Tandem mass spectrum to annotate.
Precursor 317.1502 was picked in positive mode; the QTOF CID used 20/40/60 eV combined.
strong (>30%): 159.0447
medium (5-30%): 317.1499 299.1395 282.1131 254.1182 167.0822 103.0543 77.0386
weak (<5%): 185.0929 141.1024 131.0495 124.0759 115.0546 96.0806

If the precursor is [M+H]+, then M = 317.1502 - 1.0073 = 316.1429 Da.
The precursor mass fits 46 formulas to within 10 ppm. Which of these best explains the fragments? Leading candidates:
C10H20N8O2S -0.2 ppm, 50%
C9H22ClFN6O3 +1.0 ppm, 63%
C8H22FN6O4P +1.6 ppm, 78%
C17H20N2O4 +1.9 ppm, 92%
C8H19F3N8S +7.5 ppm, 58%
The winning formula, C17H20N2O4, shows a +1.9 ppm deviation and RDBE 9.
Assign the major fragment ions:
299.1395 C17H19N2O3+, loss of water (H2O)
282.1131 C17H16NO3+, loss of H5NO
159.0447 C10H7O2+, loss of C7H14N2O2
103.0543 C8H7+, loss of C9H14N2O4
77.0386 C6H5+, loss of C11H16N2O4; phenyl
ID: Cc1c(C(=O)N2CCCC(O)(CC(N)=O)C2)oc2ccccc12  FORMULA: C17H20N2O4
